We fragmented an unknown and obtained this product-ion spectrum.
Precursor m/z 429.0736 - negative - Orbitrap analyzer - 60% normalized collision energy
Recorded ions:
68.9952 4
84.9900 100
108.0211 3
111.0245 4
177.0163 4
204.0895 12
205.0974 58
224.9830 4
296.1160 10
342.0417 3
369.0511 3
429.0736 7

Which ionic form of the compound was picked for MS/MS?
[M-H]-
Neutral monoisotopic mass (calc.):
430.0810
Formula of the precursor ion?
C18H16F3N2O5S-
Give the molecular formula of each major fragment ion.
342.0417 C15H11F3NO3S-, 205.0974 C11H13N2O2-, 111.0245 C9H3-, 84.9900 CF3O-, 68.9952 CF3-
Fragment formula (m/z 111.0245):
C9H3-
Which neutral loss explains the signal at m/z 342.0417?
C3H5NO2
Predicted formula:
C18H17F3N2O5S
Rings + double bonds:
10
Functional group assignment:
methoxy; aniline nitrogen; sulfonamide; carbamate; benzene ring; trifluoromethyl
Structure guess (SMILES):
COC(=O)N1CCc2ccc(NS(=O)(=O)c3ccc(OC(F)(F)F)cc3)cc2C1
